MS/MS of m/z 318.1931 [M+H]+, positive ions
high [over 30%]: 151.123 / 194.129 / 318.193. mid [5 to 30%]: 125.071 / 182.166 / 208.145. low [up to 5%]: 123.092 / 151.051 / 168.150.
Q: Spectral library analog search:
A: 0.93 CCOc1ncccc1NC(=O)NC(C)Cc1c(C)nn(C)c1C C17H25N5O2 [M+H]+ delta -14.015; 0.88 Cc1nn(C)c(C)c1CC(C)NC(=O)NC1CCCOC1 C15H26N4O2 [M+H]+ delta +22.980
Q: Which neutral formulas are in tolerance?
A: C8H25ClFN9O (+1.1 ppm), C13H24FN5O3 (-1.6 ppm), C16H23N5O2 (+2.0 ppm), C13H27ClF3N3 (+4.0 ppm), C10H25F2N5O4 (-5.2 ppm); 15 CHNOPSFCl formulas within 10 ppm
Q: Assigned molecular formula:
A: C16H23N5O2
Q: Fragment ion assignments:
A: 194.129 C10H16N3O+; 168.150 C9H18N3+; 151.123 C9H15N2+; 125.071 C6H9N2O+
Q: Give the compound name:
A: 1-(2-methoxypyridin-3-yl)-3-[1-(1,3,5-trimethyl-1H-pyrazol-4-yl)propan-2-yl]urea
Q: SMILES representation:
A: COc1ncccc1NC(=O)NC(C)Cc1c(C)nn(C)c1C
Q: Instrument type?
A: Bruker timsTOF Pro 2
Q: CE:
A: 20 eV
Q: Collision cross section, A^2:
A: 173.4
